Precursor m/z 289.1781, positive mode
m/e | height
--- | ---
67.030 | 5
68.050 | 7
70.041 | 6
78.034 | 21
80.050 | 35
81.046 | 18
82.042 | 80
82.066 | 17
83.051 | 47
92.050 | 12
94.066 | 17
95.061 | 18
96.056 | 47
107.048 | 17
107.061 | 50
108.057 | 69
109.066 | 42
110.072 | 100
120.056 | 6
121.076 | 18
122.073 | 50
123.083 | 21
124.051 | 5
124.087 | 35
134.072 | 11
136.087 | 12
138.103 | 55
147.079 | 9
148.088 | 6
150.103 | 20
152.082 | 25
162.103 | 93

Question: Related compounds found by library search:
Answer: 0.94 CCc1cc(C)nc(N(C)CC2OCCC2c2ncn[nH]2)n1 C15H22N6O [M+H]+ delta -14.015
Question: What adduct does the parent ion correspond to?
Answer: [M+H]+
Question: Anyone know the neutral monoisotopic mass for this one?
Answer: 288.1699
Question: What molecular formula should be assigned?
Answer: C14H20N6O
Question: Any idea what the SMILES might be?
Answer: Cc1cc(C)nc(N(C)CC2OCCC2c2ncn[nH]2)n1
Question: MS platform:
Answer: Bruker timsTOF Pro 2
Question: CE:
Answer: 60 eV
Question: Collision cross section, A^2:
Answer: 165.2
